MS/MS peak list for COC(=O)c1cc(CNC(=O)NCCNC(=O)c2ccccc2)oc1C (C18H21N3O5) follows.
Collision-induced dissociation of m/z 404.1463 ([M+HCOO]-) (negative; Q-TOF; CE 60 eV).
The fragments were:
136.040 999
94.029 539
163.087 247
77.039 47
85.041 22
